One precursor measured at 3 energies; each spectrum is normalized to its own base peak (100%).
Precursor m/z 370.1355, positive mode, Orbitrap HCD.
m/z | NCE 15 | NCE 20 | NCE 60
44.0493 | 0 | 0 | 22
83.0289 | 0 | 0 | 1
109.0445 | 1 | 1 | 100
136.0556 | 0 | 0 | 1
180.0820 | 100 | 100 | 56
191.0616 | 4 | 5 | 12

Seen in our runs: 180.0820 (C10H11FNO+) tops the low-energy scan, 109.0445 (C7H6F+) tops the high-energy scan.
ADDUCT	[M+H]+
FORMULA	C20H17F2N3O2
SMILES	O=C(Cc1ccc(F)cc1)NCCOc1ccc(-c2ccc(F)cc2)nn1
